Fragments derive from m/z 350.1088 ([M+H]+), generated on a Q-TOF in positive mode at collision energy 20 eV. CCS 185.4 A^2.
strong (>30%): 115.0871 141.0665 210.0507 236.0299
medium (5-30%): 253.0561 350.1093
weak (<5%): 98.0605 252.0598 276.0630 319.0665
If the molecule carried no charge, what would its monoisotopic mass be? 349.1009. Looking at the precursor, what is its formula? C15H17FN5O2S+. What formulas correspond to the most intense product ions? 236.0299 C10H7FN3OS+; 210.0507 C9H9FN3S+; 141.0665 C6H9N2O2+. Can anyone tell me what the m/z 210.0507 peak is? C9H9FN3S+. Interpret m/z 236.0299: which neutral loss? C5H10N2O. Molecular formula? C15H16FN5O2S. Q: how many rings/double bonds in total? 10. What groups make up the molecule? lactam; urea; benzene ring; aryl fluoride. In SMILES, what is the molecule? CN1CC(NC(=O)Nc2nnc(Cc3cccc(F)c3)s2)CC1=O. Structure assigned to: 1-{5-[(3-fluorophenyl)methyl]-1,3,4-thiadiazol-2-yl}-3-[(3S)-1-methyl-5-oxopyrrolidin-3-yl]urea.
